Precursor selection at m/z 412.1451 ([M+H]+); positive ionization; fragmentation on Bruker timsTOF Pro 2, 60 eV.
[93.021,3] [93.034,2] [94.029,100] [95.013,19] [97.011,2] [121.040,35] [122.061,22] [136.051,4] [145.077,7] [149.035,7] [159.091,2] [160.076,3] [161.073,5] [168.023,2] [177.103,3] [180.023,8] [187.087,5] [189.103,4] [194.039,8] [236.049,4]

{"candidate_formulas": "C20H21N5O3S (+3.2 ppm), C17H25ClF3N3OS (+4.7 ppm), C13H23F5N3O4P (+7.8 ppm), C14H25F4NO6S (+9.6 ppm); 159 CHNOPSFCl formulas within 10 ppm", "formula": "C20H21N5O3S", "fragments": "194.039 C8H8N3OS+, 189.103 C11H13N2O+, 187.087 C11H11N2O+, 180.023 C7H6N3OS+, 160.076 C10H10NO+, 145.077 C9H9N2+, 136.051 C6H6N3O+, 122.061 C7H8NO+", "smiles": "CCn1c(SCC(=O)Nc2cccc(N3CCCC3=O)c2)nnc1-c1ccco1"}
